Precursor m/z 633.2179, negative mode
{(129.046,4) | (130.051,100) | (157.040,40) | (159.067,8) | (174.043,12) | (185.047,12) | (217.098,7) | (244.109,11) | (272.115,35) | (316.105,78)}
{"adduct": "[2M-H]-", "neutral_mass": "317.1124", "formula": "C14H15N5O4", "fragments": "316.105 C14H14N5O4-, 272.115 C13H14N5O2-, 130.051 C5H8NO3-", "groups": "carboxylic acid; amide; benzene ring; morpholine", "smiles": "C(C(=O)N1CCOCC1C(=O)O)c1ccc(-n2cnnn2)cc1", "name": "4-{2-[4-(1H-1,2,3,4-tetrazol-1-yl)phenyl]acetyl}morpholine-3-carboxylic acid", "instrument": "Bruker timsTOF Pro 2", "collision_energy": "40 eV", "ccs": "242.3"}
